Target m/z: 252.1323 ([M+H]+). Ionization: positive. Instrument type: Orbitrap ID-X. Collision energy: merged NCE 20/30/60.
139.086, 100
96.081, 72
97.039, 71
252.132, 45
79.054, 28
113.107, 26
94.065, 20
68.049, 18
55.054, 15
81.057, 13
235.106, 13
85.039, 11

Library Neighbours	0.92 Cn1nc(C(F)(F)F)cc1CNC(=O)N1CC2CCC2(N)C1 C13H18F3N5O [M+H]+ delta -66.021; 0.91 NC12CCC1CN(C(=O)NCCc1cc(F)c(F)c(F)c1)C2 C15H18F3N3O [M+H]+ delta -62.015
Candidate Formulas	C10H16F3N3O (+1.9 ppm), C8H13N9O (+2.9 ppm), C7H18ClN7O (-4.4 ppm); 5 CHNOPSFCl formulas within 5 ppm
Formula	C10H16F3N3O
Precursor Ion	C10H17F3N3O+
Fragments	139.086 C7H11N2O+, 97.039 C4H5N2O+, 96.081 C6H10N+
Rdbe	3
Smiles	C1C2CCC2(N)CN1C(=O)NCCC(F)(F)F
